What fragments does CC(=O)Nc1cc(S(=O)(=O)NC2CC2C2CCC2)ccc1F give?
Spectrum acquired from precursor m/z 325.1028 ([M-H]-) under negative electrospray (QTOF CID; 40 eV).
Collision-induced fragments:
    79.981/3 <H2NO2S->
    91.018/3
    131.038/100 <C8H5NO->
    152.051/7
    194.998/5 <C8H5NO3S->
    196.007/16 <C8H6NO3S->
    211.018/5 <C8H7N2O3S->
    277.065/2 <C13H13N2O3S->
    305.101/3
